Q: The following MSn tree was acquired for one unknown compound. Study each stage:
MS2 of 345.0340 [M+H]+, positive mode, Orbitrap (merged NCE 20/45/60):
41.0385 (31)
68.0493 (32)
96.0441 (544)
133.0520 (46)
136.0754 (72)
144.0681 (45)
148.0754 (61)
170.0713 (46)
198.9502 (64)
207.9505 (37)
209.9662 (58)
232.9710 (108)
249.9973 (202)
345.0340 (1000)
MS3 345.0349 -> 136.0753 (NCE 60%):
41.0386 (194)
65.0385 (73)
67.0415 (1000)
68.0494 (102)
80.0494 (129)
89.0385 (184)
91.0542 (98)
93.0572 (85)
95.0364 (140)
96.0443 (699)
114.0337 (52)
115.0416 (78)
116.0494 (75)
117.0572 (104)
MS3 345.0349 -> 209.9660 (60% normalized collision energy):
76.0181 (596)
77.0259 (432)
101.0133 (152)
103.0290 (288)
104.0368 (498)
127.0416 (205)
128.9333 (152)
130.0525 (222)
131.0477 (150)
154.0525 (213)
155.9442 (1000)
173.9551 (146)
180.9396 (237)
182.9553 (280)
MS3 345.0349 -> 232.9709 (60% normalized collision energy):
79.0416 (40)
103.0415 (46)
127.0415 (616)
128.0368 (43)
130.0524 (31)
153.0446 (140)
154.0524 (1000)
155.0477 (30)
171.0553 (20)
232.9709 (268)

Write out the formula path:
C15H14BrN4O+ -(C7H4BrN3)-> C8H10NO+
C15H14BrN4O+ -(C8H9NO)-> C7H5BrN3+
C15H14BrN4O+ -(C5H8N2O)-> C10H6BrN2+
Formula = C15H13BrN4O
Smiles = N#Cc1cc(Br)cnc1N1CC(COc2cccnc2)C1
Name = 5-bromo-2-{3-[(pyridin-3-yloxy)methyl]azetidin-1-yl}pyridine-3-carbonitrile
